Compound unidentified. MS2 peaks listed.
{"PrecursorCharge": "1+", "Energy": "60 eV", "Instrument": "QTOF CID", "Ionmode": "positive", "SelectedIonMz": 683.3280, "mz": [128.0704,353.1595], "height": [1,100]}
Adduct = [2M+Na]+
Formula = C17H22N4O3
Name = 2-(methoxymethyl)-N-methyl-N-{[(2S,3S)-3-(1H-1,2,4-triazol-5-yl)oxolan-2-yl]methyl}benzamide
Smiles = COCc1ccccc1C(=O)N(C)CC1OCCC1c1ncn[nH]1
